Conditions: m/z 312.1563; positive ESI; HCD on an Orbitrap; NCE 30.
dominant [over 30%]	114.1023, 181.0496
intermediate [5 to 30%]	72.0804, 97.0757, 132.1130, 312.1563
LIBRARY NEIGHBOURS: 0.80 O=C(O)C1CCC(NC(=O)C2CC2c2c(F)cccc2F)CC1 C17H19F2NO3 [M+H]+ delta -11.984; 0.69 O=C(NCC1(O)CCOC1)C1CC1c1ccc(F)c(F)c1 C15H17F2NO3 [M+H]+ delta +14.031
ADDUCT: [M+H]+
NEUTRAL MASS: 311.1481
FORMULA: C14H21N3O5
PRECURSOR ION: C14H22N3O5+
FRAGMENTS: 181.0496 C9H9O4+, 114.1023 C5H12N3+, 97.0757 C5H9N2+
CLASS: Benzene and substituted derivatives / Benzoic acids and derivatives
NP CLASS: Shikimates and Phenylpropanoids > Phenolic acids (C6-C1) > Simple phenolic acids
SMILES: COc1cc(C(=O)OCCCCN=C(N)N)cc(OC)c1O
NAME: Leonurine
MAIN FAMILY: Lamiaceae
